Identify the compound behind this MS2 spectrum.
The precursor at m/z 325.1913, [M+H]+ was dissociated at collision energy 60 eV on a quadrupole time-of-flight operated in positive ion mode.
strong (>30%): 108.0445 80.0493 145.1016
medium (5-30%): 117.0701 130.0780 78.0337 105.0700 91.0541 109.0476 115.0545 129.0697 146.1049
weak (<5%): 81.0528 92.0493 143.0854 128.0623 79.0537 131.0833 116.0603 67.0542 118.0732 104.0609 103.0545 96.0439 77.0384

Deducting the [M+H]+ adduct from the precursor gives 325.1913 - 1.0073 = 324.1840 Da.
Neutral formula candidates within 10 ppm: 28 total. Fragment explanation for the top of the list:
C20H24N2O2 +0.8 ppm, 90%
C17H25FN2O3 -2.8 ppm, 90%
C13H21FN8O +5.5 ppm, 91%
C16H20N8 +9.0 ppm, 59%
C17H28N2O2S -9.6 ppm, 90%
Rather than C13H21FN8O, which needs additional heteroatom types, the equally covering C20H24N2O2 is selected (+0.8 ppm, RDBE 10).
Fragment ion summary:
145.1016 C11H13+, loss of C9H12N2O2
130.0780 C10H10+, loss of C10H15N2O2
117.0701 C9H9+, loss of C11H16N2O2
108.0445 C6H6NO+, loss of C14H19NO
105.0700 C8H9+, loss of C12H16N2O2
80.0493 C5H6N+, loss of C15H19NO2
78.0337 C5H4N+, loss of C15H21NO2
Fragment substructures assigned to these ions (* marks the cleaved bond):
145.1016 *Cc1ccc2c(c1)CCCC2
130.0780 *c1ccc2c(c1)CCCC2
80.0493 *c1cccnc1*
78.0337 *c1cccnc1*
Which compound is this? N-[(2-ethoxypyridin-3-yl)methyl]-2-(5,6,7,8-tetrahydronaphthalen-2-yl)acetamide, C20H24N2O2, SMILES CCOc1ncccc1CNC(=O)Cc1ccc2c(c1)CCCC2.
